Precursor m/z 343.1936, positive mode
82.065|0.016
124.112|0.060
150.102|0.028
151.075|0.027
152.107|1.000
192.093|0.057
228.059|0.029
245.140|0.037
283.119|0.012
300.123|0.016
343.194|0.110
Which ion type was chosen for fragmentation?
[M+H]+
Q: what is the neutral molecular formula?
C19H23FN4O
Exercise: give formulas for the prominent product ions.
192.093 C10H11FN3+, 152.107 C9H14NO+, 124.112 C8H14N+
Give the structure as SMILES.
n1c(C)cc(NC(=O)C2CCN(C3CC3)CC2)n1-c1ccccc1F
Name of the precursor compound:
1-cyclopropyl-N-[1-(2-fluorophenyl)-3-methyl-1H-pyrazol-5-yl]piperidine-4-carboxamide
Instrument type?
Orbitrap ID-X
Which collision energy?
30% (normalized)
